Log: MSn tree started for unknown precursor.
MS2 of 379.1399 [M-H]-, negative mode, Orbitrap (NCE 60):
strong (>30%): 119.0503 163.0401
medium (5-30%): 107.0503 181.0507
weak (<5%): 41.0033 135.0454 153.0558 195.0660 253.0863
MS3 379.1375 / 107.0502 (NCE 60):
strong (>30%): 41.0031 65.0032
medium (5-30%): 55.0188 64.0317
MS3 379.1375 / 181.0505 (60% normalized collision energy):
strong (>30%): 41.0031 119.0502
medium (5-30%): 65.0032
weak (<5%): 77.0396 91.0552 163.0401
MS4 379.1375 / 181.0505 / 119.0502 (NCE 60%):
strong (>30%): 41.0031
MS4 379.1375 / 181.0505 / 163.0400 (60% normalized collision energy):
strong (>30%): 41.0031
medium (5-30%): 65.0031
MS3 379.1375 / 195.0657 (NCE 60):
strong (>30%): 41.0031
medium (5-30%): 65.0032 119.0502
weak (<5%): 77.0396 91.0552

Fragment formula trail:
C19H23O8-, minus C12H16O7 gives C7H7O-
C19H23O8-, minus C10H14O4 gives C9H9O4-, minus CH2O3 gives C8H7O-
C19H23O8-, minus C10H14O4 gives C9H9O4-, minus H2O gives C9H7O3-
C19H23O8-, minus C9H12O4 gives C10H11O4-
1. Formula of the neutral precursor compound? C19H24O8
2. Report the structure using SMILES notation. COC(=O)c1c(C)cc(O)c(C)c1OC1C(=O)C(C)=C(O)C(O)C1(C)OC
3. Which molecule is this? methyl 2-(4,5-dihydroxy-6-methoxy-3,6-dimethyl-2-oxocyclohex-3-en-1-yl)oxy-4-hydroxy-3,6-dimethylbenzoate
4. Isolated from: Penicillium roseopurpureum
